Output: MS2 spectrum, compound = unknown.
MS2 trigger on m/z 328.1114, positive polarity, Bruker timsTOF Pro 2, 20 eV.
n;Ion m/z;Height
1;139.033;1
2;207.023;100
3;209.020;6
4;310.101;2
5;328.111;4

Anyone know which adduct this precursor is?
[M+H]+
State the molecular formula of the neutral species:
C17H17N3O2S
Structure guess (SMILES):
Cc1cc(C)cc(NC(=O)c2cnc3sc(C)c(C)n3c2=O)c1
